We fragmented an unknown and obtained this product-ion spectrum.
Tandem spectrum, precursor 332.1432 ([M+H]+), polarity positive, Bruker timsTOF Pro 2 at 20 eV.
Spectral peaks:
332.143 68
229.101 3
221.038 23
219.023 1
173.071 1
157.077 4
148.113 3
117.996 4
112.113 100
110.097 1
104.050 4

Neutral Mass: 331.1354
Formula: C17H21N3O2S
Rdbe: 9
Groups: sulfonamide, benzene ring, piperidine, pyrimidine
Smiles: CC1CCN(S(=O)(=O)c2cnc(-c3ccccc3)nc2)C(C)C1
